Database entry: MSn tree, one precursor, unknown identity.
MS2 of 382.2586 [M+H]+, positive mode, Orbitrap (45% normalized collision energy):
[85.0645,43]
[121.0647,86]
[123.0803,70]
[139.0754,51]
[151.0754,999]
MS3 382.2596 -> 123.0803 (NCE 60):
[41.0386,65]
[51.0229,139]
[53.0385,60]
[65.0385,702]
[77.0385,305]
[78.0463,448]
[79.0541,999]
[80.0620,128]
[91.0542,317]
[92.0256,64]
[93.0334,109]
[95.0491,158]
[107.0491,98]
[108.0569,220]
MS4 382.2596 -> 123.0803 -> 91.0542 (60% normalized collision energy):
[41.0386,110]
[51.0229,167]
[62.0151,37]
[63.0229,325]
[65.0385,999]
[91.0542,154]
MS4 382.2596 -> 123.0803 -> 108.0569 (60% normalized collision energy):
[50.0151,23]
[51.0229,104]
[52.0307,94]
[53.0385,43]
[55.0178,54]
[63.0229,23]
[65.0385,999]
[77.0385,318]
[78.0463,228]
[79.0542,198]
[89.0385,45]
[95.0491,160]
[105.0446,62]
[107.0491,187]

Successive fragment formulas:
C21H36NO5+ -(C13H25NO4)-> C8H11O+ -(CH4O)-> C7H7+
C21H36NO5+ -(C13H25NO4)-> C8H11O+ -(CH3)-> C7H8O+
Question: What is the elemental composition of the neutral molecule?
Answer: C21H35NO5
Question: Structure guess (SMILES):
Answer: COc1ccc(OC)c(COCC(O)CN2C(C)(C)CC(O)CC2(C)C)c1
